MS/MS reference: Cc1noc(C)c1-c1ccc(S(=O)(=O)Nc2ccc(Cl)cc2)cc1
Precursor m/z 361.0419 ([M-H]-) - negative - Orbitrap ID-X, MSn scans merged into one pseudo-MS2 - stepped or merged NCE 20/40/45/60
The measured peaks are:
{"mz_values": [125.0036,126.0114,128.0380,128.0506,129.0585,130.0663,171.0689,172.0767,203.0614,228.0586,239.0380,246.0797,281.0485,282.0564,320.0151,361.0417], "intensity_values": [137,117,78,46,83,514,235,1000,47,809,314,110,98,769,288,359], "label": ["","C6H5ClN-","","C9H6N-","C9H7N-","C9H8N-","","C11H10NO-","","","","","","","","C17H14ClN2O3S-"]}
